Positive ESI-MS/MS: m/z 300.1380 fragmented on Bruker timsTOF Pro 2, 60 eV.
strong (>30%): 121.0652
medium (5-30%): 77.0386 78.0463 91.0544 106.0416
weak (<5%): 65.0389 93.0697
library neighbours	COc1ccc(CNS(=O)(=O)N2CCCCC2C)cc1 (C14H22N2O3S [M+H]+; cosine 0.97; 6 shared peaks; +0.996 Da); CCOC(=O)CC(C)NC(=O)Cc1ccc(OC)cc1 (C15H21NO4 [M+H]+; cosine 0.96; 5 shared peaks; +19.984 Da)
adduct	[M+H]+
neutral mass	299.1304
candidate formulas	C11H15F2N7O (+0.4 ppm), C13H21N3O3S (+1.2 ppm), C11H23F2N3S2 (+1.9 ppm), C13H18FN3O4 (+8.7 ppm); 31 CHNOPSFCl formulas within 10 ppm
formula	C13H21N3O3S
diagnostic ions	121.0652 = methoxybenzyl; 91.0544 = benzyl/tropylium; 77.0386 = phenyl
smiles	C1CCN(S(N)(=O)=O)CCN1Cc1ccc(OC)cc1
